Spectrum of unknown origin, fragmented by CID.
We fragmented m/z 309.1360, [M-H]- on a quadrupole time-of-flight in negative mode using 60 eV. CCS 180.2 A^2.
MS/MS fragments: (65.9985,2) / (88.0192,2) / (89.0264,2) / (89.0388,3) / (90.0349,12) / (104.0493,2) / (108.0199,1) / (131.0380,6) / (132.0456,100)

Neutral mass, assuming [M-H]-: 309.1360 + 1.0073 = 310.1433 Da.
Mass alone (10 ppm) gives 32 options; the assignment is C17H18N4O2, error +1.0 ppm, RDBE 11.
My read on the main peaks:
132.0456 C8H6NO-, loss of C9H11N3O
90.0349 C6H4N-, loss of C11H13N3O2
Bond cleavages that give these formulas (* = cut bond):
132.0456 *c1cc2nc(C)ccc2o1
Annotation: Cc1ccc2oc(C(=O)Nc3ccnn3C(C)C3CC3)cc2n1, C17H18N4O2
